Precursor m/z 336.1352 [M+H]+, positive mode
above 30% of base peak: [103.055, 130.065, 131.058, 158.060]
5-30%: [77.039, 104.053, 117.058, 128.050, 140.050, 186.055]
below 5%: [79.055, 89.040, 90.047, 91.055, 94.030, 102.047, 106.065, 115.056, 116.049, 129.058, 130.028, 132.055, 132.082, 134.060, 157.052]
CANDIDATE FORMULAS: C9H18FN9O2S (-2.7 ppm), C19H17N3O3 (+2.8 ppm), C17H14FN7 (-4.6 ppm), C11H22ClN7OS (-4.7 ppm), C13H18N7O2P (+5.9 ppm); 59 CHNOPSFCl formulas within 10 ppm
FORMULA: C19H17N3O3
FRAGMENTS: 186.055 C11H8NO2+, 158.060 C10H8NO+, 140.050 C10H6N+, 130.065 C9H8N+, 128.050 C9H6N+, 117.058 C8H7N+, 103.055 C8H7+, 77.039 C6H5+
NAME: N-(3-carbamoyl-2-methylphenyl)-6-(furan-2-yl)-2-methylpyridine-3-carboxamide
SMILES: Cc1nc(-c2ccco2)ccc1C(=O)Nc1cccc(C(N)=O)c1C
INSTRUMENT: Bruker timsTOF Pro 2
COLLISION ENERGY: 60 eV
CCS: 178.7
